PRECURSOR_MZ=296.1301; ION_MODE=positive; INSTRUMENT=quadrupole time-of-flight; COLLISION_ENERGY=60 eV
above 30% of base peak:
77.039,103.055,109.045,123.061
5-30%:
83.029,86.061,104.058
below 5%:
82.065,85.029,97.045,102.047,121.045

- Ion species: [M+H]+
- Composition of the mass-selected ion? C15H19FNO4+
- Interpreted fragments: 123.061 C8H8F+, 109.045 C7H6F+, 86.061 C4H8NO+, 85.029 C4H5O2+, 77.039 C6H5+
- m/z 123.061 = C8H8F+
- Signature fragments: 109.045 = fluorobenzyl, 77.039 = phenyl
- What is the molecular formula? C15H18FNO4
- In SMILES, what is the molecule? O=C(O)CC1CN(C(=O)CCc2ccccc2F)CCO1
- Exam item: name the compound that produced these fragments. 2-{4-[3-(2-fluorophenyl)propanoyl]morpholin-2-yl}acetic acid
